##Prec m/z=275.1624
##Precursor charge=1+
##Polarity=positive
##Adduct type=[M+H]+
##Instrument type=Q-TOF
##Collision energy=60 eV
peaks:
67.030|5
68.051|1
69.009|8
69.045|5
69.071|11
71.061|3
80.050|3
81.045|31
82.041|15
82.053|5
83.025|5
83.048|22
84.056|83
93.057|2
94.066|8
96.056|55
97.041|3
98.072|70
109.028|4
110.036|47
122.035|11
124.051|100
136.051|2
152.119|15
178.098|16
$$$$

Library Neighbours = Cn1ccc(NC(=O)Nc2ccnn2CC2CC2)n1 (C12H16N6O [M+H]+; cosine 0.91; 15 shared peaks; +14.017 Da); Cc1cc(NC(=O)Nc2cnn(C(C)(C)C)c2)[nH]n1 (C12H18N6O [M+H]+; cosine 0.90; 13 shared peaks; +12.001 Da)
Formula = C13H18N6O
Smiles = Cn1ccc(NC(=O)Nc2cc(C3CCCC3)[nH]n2)n1
